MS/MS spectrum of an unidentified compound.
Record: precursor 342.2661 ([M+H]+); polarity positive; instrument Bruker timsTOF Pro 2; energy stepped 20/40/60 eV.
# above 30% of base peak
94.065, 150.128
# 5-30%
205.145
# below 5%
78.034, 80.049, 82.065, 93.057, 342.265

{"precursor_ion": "C20H32N5+", "formula": "C20H31N5", "rdbe": "8", "groups": "tertiary amine, piperidine", "smiles": "CC(C)CCn1cccc1CN1CCCC(c2nnc3n2CCC3)C1", "name": "1-{[1-(3-methylbutyl)-1H-pyrrol-2-yl]methyl}-3-{5H,6H,7H-pyrrolo[2,1-c][1,2,4]triazol-3-yl}piperidine"}
